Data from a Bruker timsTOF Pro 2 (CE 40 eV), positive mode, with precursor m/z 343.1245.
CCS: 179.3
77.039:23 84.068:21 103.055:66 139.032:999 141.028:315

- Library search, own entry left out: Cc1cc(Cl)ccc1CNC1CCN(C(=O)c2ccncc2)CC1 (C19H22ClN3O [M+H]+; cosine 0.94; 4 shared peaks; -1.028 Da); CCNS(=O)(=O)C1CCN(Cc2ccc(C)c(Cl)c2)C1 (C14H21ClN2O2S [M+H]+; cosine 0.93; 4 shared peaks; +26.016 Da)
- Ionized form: [M+H]+
- Possible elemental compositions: C9H23ClN8S2 (-1.0 ppm), C16H23ClN2O2S (+1.0 ppm), C7H19F4N6O3P (-5.9 ppm); 75 CHNOPSFCl formulas within 10 ppm
- Anyone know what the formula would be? C16H23ClN2O2S
- Determine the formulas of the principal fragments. 139.032 C8H8Cl+; 103.055 C8H7+
- Diagnostic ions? 77.039 = phenyl
- Report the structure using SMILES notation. Cc1cc(Cl)ccc1CN1CCN(C2CCS(=O)(=O)C2)CC1
- Record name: 3-{4-[(4-chloro-2-methylphenyl)methyl]piperazin-1-yl}-1lambda6-thiolane-1,1-dione
